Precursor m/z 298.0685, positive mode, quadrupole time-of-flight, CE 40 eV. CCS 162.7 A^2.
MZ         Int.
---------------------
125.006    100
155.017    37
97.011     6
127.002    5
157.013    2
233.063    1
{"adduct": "[M+H]+", "neutral_mass": "297.0606", "formula": "C12H15N3O2S2", "fragments": "155.017 C7H7O2S+; 125.006 C6H5OS+; 97.011 C5H5S+", "name": "methyl 3-{[(5-ethyl-4-methyl-4H-1,2,4-triazol-3-yl)sulfanyl]methyl}thiophene-2-carboxylate", "smiles": "CCc1nnc(SCc2ccsc2C(=O)OC)n1C"}
